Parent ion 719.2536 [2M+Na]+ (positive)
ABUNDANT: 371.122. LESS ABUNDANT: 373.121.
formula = C15H22F2N2O3S
rdbe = 5
instrument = Bruker timsTOF Pro 2
collision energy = 40 eV
ccs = 252.7
